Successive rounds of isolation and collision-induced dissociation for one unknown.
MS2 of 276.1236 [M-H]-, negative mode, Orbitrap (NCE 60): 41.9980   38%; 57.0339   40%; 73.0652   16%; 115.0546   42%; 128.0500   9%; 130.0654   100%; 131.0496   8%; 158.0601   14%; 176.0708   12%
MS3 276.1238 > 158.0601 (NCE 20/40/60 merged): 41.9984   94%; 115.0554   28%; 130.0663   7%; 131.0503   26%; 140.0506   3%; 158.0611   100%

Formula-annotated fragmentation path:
C15H18NO4- -(C5H10O3)-> C10H8NO-
FORMULA: C15H19NO4
CLASS: Organoheterocyclic compounds > Tetrahydroisoquinolines
SMILES: CC(C)(C)OC(=O)N1Cc2ccccc2CC1C(=O)O
NAME: Boc-D-Tic-OH
